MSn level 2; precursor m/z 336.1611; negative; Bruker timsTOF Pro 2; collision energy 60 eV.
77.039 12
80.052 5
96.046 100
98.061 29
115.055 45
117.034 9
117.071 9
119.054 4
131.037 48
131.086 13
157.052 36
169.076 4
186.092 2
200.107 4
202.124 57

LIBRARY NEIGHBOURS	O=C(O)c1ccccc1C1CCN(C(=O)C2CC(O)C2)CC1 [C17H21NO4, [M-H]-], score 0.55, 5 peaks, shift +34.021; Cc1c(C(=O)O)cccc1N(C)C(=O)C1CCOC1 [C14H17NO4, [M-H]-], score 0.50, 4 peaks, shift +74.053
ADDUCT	[M-H]-
NEUTRAL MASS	337.1678
CANDIDATE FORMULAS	C21H23NO3 (+1.7 ppm), C16H32ClNS2 (+5.7 ppm), C14H20FN7O2 (+6.3 ppm); 36 CHNOPSFCl formulas within 10 ppm
FORMULA	C21H23NO3
PRECURSOR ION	C21H22NO3-
FRAGMENTS	202.124 C13H16NO-; 131.037 C8H5NO-; 96.046 C5H6NO-
SMILES	CN(Cc1ccc(C(=O)O)cc1)C(=O)CC1CC(c2ccccc2)C1
